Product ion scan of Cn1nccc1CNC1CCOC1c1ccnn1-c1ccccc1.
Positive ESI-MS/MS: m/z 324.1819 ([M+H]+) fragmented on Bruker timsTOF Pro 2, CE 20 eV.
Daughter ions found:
strong (>30%): 95.0612 [C5H7N2+] 157.0768 [C10H9N2+] 324.1826 [C18H22N5O+]
medium (5-30%): 175.0872 [C10H11N2O+] 239.1298 251.1296 294.1720 [C17H20N5+] 306.1726 [C18H20N5+]
weak (<5%): 210.1034 [C13H12N3+] 224.1195 [C14H14N3+] 242.1296 [C14H16N3O+]
Ion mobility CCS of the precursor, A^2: 171.0
